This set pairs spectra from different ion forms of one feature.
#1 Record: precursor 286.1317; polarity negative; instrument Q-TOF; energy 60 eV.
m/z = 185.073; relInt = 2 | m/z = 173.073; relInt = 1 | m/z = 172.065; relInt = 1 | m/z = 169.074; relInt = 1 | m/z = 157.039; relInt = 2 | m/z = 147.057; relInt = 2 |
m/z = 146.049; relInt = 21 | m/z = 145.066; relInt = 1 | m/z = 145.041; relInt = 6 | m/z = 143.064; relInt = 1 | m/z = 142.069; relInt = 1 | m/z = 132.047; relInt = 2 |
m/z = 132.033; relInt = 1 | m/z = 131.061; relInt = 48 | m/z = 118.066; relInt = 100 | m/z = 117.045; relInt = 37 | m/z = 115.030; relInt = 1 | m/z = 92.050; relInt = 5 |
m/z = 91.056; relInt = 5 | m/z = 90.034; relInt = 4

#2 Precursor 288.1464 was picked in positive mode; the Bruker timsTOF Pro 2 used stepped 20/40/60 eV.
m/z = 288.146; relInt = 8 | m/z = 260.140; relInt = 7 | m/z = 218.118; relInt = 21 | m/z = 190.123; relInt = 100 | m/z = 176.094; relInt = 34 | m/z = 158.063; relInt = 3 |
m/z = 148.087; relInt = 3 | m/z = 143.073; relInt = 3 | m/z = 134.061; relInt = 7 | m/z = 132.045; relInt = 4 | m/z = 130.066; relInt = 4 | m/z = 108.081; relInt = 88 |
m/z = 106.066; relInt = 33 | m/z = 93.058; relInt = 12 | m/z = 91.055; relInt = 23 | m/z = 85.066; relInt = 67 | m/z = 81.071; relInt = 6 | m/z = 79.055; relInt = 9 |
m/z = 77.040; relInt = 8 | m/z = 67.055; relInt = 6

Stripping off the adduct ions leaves 287.1390 from 286.1317 as [M-H]-, 287.1391 from 288.1464 as [M+H]+.
Question: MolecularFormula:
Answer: C14H17N5O2
Question: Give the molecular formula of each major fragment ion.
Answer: from the [M-H]- precursor, 118.066 C8H8N-; 92.050 C6H6N-; 91.056 C7H7-; 90.034 C6H4N-
Question: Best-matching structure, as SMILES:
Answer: CC1CCC(C(=O)Nc2cccc(Cc3nn[nH]n3)c2)O1
